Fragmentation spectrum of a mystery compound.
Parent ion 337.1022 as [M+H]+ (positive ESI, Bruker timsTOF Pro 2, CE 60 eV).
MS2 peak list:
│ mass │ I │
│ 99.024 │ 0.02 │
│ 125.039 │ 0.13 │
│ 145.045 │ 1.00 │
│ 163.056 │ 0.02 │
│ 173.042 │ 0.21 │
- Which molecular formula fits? C16H17FN2O3S
- Putative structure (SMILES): c1cccc2c(C(=O)N3CCCC(S(N)(=O)=O)C3)ccc(F)c12
